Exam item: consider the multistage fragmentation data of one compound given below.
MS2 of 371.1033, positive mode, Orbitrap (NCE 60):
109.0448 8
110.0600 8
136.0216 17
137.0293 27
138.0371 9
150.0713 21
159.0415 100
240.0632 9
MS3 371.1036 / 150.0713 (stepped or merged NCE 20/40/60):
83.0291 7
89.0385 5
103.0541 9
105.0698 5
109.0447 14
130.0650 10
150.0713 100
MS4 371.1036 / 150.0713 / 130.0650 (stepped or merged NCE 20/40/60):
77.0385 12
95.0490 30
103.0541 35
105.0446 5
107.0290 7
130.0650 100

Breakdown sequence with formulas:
C17H18F3N2O2S+, minus C8H9F2NO2S gives C9H9FN+, minus FH gives C9H8N+
Question: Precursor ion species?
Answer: [M+H]+
Question: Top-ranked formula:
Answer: C17H17F3N2O2S
Question: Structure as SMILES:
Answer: CN(Cc1ccccc1C(F)(F)F)C(=O)c1cnc(C2CCCO2)s1
